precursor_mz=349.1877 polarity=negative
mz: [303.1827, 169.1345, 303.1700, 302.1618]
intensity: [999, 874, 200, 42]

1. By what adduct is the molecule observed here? [M+HCOO]-
2. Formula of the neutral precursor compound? C16H24N4O2
3. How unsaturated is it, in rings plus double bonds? 7
4. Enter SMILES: CCCNC(=O)C1CCCN(C(=O)NCc2ccccn2)C1
5. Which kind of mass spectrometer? Bruker timsTOF Pro 2
6. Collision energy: 20 eV
7. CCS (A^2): 186.3
